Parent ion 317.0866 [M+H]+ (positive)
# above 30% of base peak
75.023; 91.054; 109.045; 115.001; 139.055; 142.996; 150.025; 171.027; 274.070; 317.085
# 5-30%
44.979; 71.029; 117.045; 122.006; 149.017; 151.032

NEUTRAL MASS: 316.0794
CANDIDATE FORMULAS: C15H13FN4OS (-0.3 ppm), C9H12F4N4O4 (-0.5 ppm), C8H17ClN4O7 (+2.4 ppm), C10H8N10O3 (+3.9 ppm); 34 CHNOPSFCl formulas within 5 ppm
FORMULA: C15H13FN4OS
RDBE: 11
SMILES: Fc1ccccc1OCCSc1nnnn1-c1ccccc1
INSTRUMENT: Orbitrap ID-X, MSn scans merged into one pseudo-MS2
COLLISION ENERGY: stepped or merged NCE 20/30/40/60
